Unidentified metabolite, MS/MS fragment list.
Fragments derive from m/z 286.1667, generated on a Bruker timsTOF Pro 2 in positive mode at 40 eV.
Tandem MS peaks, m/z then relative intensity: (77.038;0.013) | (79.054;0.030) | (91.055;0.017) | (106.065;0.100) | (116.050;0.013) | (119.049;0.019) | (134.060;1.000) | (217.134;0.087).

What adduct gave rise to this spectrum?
[M+H]+
Which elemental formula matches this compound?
C15H19N5O
Which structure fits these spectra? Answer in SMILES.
NC(=O)c1cccc(CN2CCC(n3cncn3)CC2)c1
